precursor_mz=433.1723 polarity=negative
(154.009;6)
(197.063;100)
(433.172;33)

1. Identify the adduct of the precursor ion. [M-H]-
2. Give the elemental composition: C21H27FN4O3S
3. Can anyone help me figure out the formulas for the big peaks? 197.063 C10H13O2S-
4. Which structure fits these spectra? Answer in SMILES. Fc1cnc(N2CCC(CNC(=O)Cc3ccc(S(=O)(=O)C(C)C)cc3)CC2)nc1
5. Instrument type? Orbitrap ID-X
6. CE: NCE 20%
